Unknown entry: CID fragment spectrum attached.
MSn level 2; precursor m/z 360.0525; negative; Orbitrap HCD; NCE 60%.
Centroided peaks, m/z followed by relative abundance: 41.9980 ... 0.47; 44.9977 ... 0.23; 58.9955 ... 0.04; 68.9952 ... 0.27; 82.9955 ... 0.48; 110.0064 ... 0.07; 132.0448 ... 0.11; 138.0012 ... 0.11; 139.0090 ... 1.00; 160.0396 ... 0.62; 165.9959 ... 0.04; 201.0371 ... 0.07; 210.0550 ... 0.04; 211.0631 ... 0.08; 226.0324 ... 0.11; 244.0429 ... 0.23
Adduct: [M+HCOO]-
Formula: C14H12F3NO2S
Smiles: O=C(NCC(O)(c1ccccc1)C(F)(F)F)c1ccsc1
